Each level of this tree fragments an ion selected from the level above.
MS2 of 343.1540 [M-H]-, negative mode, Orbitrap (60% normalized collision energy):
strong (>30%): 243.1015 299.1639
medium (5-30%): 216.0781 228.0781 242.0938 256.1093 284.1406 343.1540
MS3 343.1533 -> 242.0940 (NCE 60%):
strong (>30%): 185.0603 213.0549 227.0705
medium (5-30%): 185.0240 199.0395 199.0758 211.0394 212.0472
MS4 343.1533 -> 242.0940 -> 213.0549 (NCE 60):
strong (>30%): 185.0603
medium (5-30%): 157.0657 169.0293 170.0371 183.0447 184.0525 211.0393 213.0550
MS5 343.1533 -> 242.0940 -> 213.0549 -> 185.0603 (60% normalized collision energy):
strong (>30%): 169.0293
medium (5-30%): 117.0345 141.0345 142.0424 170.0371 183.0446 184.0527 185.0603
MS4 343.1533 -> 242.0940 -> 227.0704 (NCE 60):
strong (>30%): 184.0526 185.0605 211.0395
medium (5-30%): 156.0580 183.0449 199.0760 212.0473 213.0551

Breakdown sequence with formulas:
C20H23O5- -(C5H9O2)-> C15H14O3- -(C2H5)-> C13H9O3- -(CO)-> C12H9O2-
C20H23O5- -(C5H9O2)-> C15H14O3- -(CH3)-> C14H11O3-
Write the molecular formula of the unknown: C20H24O5. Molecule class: Prenol lipids / Terpene lactones. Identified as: Galdosol. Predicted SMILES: CC(C)c1cc2c(c(O)c1O)C13CCCC(C)(C)C1C(OC3=O)C2=O.
